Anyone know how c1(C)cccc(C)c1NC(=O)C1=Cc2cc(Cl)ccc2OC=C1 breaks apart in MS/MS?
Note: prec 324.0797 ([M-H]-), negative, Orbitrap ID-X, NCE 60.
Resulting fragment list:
184.076 (15) <C12H10NO-> / 177.010 (100) <C10H6ClO-> / 172.076 (7) <C11H10NO-> / 158.060 (4) <C10H8NO-> / 156.081 (3) <C11H10N-> / 153.010 (11) <C8H6ClO-> / 150.995 (29) <C8H4ClO-> / 146.060 (12) <C9H8NO-> / 141.034 (9) <C10H5O-> / 126.995 (3) <C6H4ClO-> / 41.998 (4) <CNO->
